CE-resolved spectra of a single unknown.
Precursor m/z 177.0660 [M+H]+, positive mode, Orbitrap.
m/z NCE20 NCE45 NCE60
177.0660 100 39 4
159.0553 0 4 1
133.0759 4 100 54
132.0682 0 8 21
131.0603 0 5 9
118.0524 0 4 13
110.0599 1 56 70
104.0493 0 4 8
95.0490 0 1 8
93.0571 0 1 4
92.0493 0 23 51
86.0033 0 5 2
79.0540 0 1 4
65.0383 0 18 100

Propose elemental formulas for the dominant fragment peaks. 133.0759 C8H9N2+, 132.0682 C8H8N2+, 118.0524 C7H6N2+. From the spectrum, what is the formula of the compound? C9H8N2O2. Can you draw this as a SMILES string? Cc1ccc2ncc(C(=O)O)n2c1. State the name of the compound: 6-methylimidazo[1,2-a]pyridine-3-carboxylic acid.
